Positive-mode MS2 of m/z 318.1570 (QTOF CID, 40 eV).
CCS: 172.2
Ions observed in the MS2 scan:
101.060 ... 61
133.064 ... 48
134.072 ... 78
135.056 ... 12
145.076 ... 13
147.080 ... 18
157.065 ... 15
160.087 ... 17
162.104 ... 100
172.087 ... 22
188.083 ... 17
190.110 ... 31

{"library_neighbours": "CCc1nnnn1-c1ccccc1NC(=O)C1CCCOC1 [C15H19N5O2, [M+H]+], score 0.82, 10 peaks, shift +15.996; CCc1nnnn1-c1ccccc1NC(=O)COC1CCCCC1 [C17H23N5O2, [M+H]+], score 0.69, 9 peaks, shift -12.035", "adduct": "[M+H]+", "formula": "C15H19N5O3", "smiles": "c1(-n2nnnc2CC)ccccc1NC(=O)C1OCCOC1C"}
